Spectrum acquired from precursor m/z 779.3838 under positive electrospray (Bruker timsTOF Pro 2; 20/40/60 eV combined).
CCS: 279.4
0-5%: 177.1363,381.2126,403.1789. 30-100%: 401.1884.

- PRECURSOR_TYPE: [2M+Na]+
- Give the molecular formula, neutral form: C20H30N2O3S
- Formula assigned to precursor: C40H60N4NaO6S2+
- Ring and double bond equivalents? 7
- Which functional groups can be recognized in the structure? amide; sulfone; secondary amine; benzene ring; piperidine
- Candidate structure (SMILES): O=C(CS(=O)(=O)CCCc1ccccc1)N1CCCC2CNCCCC21
